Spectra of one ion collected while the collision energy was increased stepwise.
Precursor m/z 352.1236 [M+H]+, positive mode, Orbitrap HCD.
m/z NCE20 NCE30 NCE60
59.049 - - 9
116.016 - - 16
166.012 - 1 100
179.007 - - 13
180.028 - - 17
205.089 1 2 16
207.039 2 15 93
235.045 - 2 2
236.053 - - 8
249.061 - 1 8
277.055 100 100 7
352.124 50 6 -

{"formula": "C15H18FN5O2S", "smiles": "COCCNC(=O)CSc1nnc2n1CCN2c1ccc(F)cc1"}
